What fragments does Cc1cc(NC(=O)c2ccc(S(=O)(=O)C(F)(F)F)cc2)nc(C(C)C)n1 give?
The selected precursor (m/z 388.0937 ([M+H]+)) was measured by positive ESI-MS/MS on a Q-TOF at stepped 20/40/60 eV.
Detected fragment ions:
388.0958=1.00|255.1377=0.49
153.1032=0.38|104.0261=0.12
227.1427=0.11|84.0448=0.06
212.1192=0.03|226.1347=0.02
